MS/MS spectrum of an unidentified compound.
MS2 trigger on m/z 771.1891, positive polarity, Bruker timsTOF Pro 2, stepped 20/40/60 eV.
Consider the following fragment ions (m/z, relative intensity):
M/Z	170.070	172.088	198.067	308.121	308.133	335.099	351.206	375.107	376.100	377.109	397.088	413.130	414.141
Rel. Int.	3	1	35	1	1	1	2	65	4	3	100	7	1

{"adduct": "[2M+Na]+", "neutral_mass": "374.0991", "formula": "C18H13F3N4O2", "rdbe": "13", "smiles": "O=C(Nc1ccc(OC(F)F)c(F)c1)c1cccc(Nc2ncccn2)c1", "name": "N-[4-(difluoromethoxy)-3-fluorophenyl]-3-[(pyrimidin-2-yl)amino]benzamide"}
